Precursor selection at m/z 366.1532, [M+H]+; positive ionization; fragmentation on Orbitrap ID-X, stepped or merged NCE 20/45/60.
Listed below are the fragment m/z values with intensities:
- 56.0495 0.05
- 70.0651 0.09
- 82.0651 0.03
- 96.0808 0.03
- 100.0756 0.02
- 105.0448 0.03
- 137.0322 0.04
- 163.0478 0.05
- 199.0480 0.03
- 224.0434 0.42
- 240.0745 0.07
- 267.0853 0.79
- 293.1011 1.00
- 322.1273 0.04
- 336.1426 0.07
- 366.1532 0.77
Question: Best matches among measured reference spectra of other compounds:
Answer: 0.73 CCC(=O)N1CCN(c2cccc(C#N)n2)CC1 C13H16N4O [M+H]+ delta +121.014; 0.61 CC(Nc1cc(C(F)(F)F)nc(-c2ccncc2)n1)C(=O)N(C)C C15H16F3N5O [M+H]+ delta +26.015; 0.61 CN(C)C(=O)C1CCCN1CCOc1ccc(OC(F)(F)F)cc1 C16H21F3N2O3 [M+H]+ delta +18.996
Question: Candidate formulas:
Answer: C17H26F3NS2 (+0.1 ppm), C17H18F3N5O (-1.2 ppm), C11H26ClF2N5O2S (-1.3 ppm); 34 CHNOPSFCl formulas within 5 ppm
Question: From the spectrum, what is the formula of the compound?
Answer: C17H18F3N5O
Question: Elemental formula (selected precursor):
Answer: C17H19F3N5O+
Question: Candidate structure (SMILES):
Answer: n1c(C(F)(F)F)cc(N2CCN(C3COC3)CC2)nc1-c1cccnc1
